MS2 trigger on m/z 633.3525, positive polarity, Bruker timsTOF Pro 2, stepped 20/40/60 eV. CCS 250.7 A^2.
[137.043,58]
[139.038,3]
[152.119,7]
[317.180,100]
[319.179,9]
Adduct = [2M+H]+
Neutral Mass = 316.1722
Formula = C17H24N4S
Smiles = CSc1ccc(CNCCc2nnc3n2CCCCC3)cc1
